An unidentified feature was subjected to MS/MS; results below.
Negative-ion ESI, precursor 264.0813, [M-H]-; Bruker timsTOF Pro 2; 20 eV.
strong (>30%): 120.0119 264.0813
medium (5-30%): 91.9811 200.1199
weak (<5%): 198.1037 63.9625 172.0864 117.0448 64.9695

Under [M-H]-, neutral M equals 264.0813 + 1.0073 = 265.0886 Da.
23 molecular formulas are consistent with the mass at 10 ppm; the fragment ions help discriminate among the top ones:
C12H15N3O2S +0.3 ppm, 100%
C9H16FN3O3S -4.0 ppm, 99%
C10H20NO3PS -5.9 ppm, 99%
C11H20ClNO2S -6.6 ppm, 98%
Candidate C12H15N3O2S preferred (+0.3 ppm, RDBE 7); candidates such as C9H16FN3O3S achieve the same coverage only with more heteroatom kinds.
Annotated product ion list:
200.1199 C12H14N3-, loss of sulfur dioxide (O2S)
120.0119 C3H6NO2S-, loss of C9H8N2
91.9811 CH2NO2S-, loss of C11H12N2
Parts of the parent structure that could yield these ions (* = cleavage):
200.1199 *CCCN(*)CCNc1ccc(C#N)cc1
120.0119 *N1CCCS1(=O)=O
Match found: C12H15N3O2S / N#Cc1ccc(NCCN2CCCS2(=O)=O)cc1
